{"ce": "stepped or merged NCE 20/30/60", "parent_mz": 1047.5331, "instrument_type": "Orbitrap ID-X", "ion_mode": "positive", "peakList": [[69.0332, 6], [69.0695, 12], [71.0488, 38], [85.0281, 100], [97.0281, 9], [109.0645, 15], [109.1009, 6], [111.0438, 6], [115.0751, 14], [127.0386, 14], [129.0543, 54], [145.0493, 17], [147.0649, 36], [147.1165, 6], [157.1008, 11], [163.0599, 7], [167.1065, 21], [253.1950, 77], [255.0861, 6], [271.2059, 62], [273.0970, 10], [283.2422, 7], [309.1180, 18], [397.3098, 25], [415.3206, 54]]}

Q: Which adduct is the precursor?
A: [M+H-H2O]+
Q: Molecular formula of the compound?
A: C51H84O23
Q: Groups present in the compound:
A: alcohol, glycoside, steroid-type tetracycle
Q: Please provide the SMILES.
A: CC(CCC1(O)OC2CC3C4CC=C5CC(OC6OC(CO)C(O)C(OC7OC(CO)C(O)C(O)C7O)C6OC6OC(C)C(O)C(O)C6O)CCC5(C)C4CCC3(C)C2C1C)COC1OC(CO)C(O)C(O)C1O
Q: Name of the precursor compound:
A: Protogracillin
Q: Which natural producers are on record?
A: Dioscorea spongiosa, Dioscorea zingiberensis, Dioscorea collettii, Paris polyphylla, among others
